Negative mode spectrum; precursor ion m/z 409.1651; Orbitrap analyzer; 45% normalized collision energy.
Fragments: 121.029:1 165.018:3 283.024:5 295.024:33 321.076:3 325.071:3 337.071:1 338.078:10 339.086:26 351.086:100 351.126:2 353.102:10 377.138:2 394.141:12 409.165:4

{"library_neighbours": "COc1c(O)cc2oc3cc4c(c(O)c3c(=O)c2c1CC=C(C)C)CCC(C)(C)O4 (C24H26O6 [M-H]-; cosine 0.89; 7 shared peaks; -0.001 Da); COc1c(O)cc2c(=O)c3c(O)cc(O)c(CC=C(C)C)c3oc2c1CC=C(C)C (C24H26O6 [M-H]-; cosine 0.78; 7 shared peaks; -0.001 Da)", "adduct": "[M-H]-", "formula": "C24H26O6", "precursor_ion": "C24H25O6-", "fragments": "394.141 C23H22O6-; 353.102 C20H17O6-; 351.086 C20H15O6-; 339.086 C19H15O6-; 338.078 C19H14O6-; 283.024 C15H7O6-", "rdbe": "12", "class": "Organoheterocyclic compounds / Benzopyrans", "np_class": "Shikimates and Phenylpropanoids / Xanthones", "smiles": "o1c2cc(O)c(OC)c(CC=C(C)C)c2c(=O)c2c3c(c(O)cc12)CCC(C)(C)O3", "name": "1-Isomangostin", "reported_from": "Garcinia mangostana"}
